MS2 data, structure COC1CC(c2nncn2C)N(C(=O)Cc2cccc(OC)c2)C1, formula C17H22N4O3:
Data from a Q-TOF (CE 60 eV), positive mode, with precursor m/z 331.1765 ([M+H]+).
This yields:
strong (>30%): 121.0656 [C8H9O+] 100.0766 [C5H10NO+] 91.0554 [C7H7+] 84.0569 [C3H6N3+]
medium (5-30%): 77.0400 [C6H5+] 68.0511 [C4H6N+]
weak (<5%): 160.0764 [C10H10NO+] 78.0470 [C6H6+]
CCS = 176.4
